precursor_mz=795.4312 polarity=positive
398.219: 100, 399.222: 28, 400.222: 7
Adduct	[2M+H]+
Neutral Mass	397.2114
Formula	C21H27N5O3
Precursor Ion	C42H55N10O6+
Instrument	Bruker timsTOF Pro 2
Collision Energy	20 eV
Ccs	280.8
